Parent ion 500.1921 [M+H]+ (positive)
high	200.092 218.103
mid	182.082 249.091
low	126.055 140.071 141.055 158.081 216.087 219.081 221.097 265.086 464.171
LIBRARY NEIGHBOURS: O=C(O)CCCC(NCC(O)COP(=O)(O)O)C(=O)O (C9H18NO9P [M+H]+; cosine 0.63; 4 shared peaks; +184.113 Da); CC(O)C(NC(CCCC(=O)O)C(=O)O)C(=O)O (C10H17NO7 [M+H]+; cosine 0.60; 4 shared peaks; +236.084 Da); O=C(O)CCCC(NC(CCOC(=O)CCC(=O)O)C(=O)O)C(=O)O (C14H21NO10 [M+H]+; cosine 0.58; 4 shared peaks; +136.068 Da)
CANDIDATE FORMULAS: C26H29NO9 (+1.2 ppm), C27H25N5O5 (-1.5 ppm), C16H27F6N5O6 (-3.5 ppm), C25H30N3O6P (-4.8 ppm); 159 CHNOPSFCl formulas within 5 ppm
FORMULA: C26H29NO9
FRAGMENTS: 249.091 C17H13O2+; 218.103 C9H16NO5+; 200.092 C9H14NO4+; 182.082 C9H12NO3+; 126.055 C6H8NO2+
RDBE: 13
CLASS: Organooxygen compounds / Carbohydrates and carbohydrate conjugates
GROUPS: lactone; amide; alcohol; methoxy; glycoside; benzene ring
SMILES: COCC1OC(OC2OC(=O)C(C(O)c3ccccc3)=C2c2ccccc2)C(NC(C)=O)C(O)C1O
INSTRUMENT: Orbitrap ID-X
COLLISION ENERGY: 15% (normalized)
